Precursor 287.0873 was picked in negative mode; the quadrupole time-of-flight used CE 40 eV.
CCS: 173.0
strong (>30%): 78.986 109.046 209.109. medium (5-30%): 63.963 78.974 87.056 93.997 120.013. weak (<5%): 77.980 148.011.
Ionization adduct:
[M-H]-
Q: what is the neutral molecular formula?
C12H17FN2O3S
For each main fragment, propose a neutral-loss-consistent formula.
209.109 C11H14FN2O-, 109.046 C7H6F-, 93.997 CH4NO2S-, 87.056 C3H7N2O-, 78.986 CH3O2S-
What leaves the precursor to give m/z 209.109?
CH2O2S
Notes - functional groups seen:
amide; sulfonamide; benzene ring; aryl fluoride
Give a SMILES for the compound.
CC(NS(C)(=O)=O)C(=O)NCCc1ccc(F)cc1
